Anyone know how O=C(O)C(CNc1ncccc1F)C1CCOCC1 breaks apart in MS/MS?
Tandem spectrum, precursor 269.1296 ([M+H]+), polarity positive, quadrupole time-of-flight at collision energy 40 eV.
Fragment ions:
- tall (> 30 %): 125.052 [C6H6FN2+]
- medium (5–30 %): 95.049 [C6H7O+], 96.025 [C5H3FN+]
- short (≤ 5 %): 105.045 [C6H5N2+]
CCS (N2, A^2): 157.9
